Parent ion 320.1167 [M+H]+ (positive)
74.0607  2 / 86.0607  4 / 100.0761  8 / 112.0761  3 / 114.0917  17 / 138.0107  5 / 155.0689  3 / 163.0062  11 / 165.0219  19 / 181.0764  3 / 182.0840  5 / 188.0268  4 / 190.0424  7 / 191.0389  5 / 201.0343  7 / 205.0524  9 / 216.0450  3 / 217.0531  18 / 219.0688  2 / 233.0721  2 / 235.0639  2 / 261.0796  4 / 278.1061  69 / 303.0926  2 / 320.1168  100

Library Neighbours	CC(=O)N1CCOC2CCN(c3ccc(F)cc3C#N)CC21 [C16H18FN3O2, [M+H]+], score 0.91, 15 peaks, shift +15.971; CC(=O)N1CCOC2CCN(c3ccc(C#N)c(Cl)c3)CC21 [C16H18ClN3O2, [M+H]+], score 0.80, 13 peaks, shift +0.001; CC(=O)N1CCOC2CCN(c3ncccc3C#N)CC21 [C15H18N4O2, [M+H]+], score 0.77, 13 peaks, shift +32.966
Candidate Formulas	C11H21ClF3N3S (-0.8 ppm), C13H19ClFN3O3 (-1.5 ppm), C16H18ClN3O2 (+2.1 ppm), C11H19Cl2N7 (+4.8 ppm), C14H22FNO2S2 (+5.7 ppm); 55 CHNOPSFCl formulas within 10 ppm
Formula	C16H18ClN3O2
Neutral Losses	C2H2O (ketene) to 278.1061
Smiles	CC(=O)N1CCOC2CCN(c3cc(Cl)ccc3C#N)CC21
Instrument	Bruker timsTOF Pro 2
Collision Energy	stepped 20/40/60 eV
Ccs	169.2
